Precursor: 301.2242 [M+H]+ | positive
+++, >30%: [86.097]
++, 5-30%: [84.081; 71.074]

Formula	C14H28N4O3
Fragments	86.097 C5H12N+, 84.081 C5H10N+, 71.074 C4H9N+
Smiles	CCC(C(=O)N1CCOC(CN(C)CC(N)=O)C1)N(C)C
Instrument	Bruker timsTOF Pro 2
Collision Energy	60 eV
Ccs	165.1
